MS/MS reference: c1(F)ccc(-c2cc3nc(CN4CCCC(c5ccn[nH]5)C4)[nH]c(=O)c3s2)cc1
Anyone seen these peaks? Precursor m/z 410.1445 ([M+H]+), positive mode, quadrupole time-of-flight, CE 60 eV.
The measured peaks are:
-----
81.0453 / 15
82.0655 / 9
83.0609 / 3
83.0730 / 3
94.0657 / 5
95.0608 / 8
107.0607 / 4
119.0609 / 4
121.0765 / 66
133.0764 / 5
135.0923 / 18
136.0875 / 4
147.0921 / 2
149.0953 / 6
164.1187 / 100
-----
Ion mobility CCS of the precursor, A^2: 198.9
